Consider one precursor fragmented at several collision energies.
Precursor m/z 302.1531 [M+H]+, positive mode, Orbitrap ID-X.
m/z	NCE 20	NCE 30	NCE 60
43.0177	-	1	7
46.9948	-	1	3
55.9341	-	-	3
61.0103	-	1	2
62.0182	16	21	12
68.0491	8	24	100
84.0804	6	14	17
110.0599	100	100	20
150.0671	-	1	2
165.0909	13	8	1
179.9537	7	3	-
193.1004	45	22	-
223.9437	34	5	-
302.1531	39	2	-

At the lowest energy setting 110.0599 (C6H8NO+) is the base peak; at the highest, 68.0491 (C4H6N+) is.
{"fragments": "193.1004 C7H17N2O2S+; 110.0599 C6H8NO+; 84.0804 C5H10N+; 68.0491 C4H6N+", "formula": "C13H23N3O3S", "smiles": "Cc1noc(C)c1CN1CCCC(N(C)S(C)(=O)=O)C1"}
